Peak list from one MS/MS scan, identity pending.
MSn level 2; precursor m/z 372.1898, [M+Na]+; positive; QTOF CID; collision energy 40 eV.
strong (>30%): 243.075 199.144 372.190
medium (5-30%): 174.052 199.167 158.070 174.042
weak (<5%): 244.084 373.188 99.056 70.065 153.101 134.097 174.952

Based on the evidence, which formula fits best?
C18H27N3O4
Structural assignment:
CCOC1CCN(C(=O)NCCOc2cccc(NC(C)=O)c2)CC1
